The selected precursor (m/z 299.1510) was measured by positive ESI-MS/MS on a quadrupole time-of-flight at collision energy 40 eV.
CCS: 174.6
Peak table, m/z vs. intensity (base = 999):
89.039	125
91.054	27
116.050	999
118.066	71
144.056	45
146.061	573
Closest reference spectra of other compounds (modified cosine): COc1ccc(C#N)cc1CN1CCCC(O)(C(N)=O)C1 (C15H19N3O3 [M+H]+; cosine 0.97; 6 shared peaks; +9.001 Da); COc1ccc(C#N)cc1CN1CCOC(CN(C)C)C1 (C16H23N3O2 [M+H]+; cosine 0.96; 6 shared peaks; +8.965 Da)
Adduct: [M+H]+
Neutral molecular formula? C16H18N4O2
Functional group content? methoxy; secondary amine; nitrile; benzene ring
Elucidated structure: COc1cc(C#N)ccc1CNC1(c2noc(C)n2)CCC1
